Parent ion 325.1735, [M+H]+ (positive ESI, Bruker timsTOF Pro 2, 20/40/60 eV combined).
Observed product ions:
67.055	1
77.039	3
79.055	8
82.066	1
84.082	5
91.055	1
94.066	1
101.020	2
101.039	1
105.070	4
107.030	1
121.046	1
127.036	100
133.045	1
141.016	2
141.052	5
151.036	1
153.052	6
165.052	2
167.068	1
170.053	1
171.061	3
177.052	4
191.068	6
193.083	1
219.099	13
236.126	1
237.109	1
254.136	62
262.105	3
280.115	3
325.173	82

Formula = C17H22F2N2O2
Smiles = CCNC(=O)N1C2CCC1CC(O)(Cc1ccc(F)cc1F)C2
